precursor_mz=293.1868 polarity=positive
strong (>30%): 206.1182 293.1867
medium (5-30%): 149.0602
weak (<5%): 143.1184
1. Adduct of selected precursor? [M+H]+
2. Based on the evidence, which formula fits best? C16H24N2O3
3. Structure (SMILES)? CCN(CC(=O)NC(C)C)Cc1cccc(C(=O)OC)c1
4. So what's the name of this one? methyl 3-{[ethyl({[(propan-2-yl)carbamoyl]methyl})amino]methyl}benzoate
5. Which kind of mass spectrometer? Bruker timsTOF Pro 2
6. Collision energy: 20 eV
7. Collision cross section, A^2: 173.2
